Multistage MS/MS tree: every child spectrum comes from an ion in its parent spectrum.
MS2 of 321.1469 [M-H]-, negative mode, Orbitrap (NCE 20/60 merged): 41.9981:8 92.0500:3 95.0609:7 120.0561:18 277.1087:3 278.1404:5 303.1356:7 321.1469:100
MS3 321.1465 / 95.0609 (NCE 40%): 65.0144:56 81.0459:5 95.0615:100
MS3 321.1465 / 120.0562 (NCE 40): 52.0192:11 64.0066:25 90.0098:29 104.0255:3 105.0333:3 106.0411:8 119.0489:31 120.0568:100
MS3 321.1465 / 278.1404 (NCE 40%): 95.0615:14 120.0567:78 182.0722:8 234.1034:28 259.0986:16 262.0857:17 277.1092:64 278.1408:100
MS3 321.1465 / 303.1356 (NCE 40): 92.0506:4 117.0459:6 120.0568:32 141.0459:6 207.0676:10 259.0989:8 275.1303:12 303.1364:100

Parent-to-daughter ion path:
C17H17N6O-, minus C12H10N4O gives C5H7N2-
C17H17N6O-, minus CHNO gives C16H16N5-
C17H17N6O-, minus H2O gives C17H15N6-
{"formula": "C17H18N6O", "smiles": "c1cc(C(N)=O)ccc1Nc1cc(C)nc(-n2nc(C)cc2C)n1"}
